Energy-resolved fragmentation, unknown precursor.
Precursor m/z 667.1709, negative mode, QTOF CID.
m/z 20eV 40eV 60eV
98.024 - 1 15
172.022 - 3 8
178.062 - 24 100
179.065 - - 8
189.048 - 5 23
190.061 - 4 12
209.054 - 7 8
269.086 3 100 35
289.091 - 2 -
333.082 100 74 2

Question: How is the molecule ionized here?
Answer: [2M-H]-
Question: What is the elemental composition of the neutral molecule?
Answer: C12H13F3N4O4
Question: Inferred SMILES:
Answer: O=C(O)Cn1ccc(NC(=O)C2CC(=O)N(CC(F)(F)F)C2)n1
